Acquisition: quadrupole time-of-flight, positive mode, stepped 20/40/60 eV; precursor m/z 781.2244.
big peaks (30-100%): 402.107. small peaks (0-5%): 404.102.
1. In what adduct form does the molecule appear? [2M+Na]+
2. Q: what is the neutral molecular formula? C15H20F3N3O3S
